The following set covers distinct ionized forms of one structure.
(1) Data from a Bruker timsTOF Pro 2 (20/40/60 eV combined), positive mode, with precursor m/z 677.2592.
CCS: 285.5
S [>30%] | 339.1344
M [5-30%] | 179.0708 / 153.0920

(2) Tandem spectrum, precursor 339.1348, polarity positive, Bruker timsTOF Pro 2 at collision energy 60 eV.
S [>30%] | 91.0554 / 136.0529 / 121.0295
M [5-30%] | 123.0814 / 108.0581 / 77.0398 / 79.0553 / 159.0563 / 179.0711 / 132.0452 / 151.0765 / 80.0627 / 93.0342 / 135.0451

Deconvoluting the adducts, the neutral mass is 338.1260 from 677.2592 as [2M+H]+, 338.1275 from 339.1348 as [M+H]+.
formula: C19H18N2O4
fragments: from the [M+H]+ precursor, 136.0529 C8H8O2+, 123.0814 C8H11O+, 108.0581 C7H8O+, 91.0554 C7H7+, 77.0398 C6H5+
smiles: COc1cc(C(=O)Nc2ccc(-c3cnco3)cc2)cc(OC)c1C
